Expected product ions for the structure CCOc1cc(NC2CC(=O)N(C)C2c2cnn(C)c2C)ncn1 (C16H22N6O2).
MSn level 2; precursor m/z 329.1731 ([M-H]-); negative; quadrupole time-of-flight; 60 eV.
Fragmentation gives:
109.0276 / 100, 110.0351 / 34 [C4H4N3O-], 108.0209 / 8 [C4H2N3O-], 138.0693 / 4, 129.0464 / 4, 105.0446 / 3 [C6H5N2-], 135.0190 / 3
CCS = 184.6
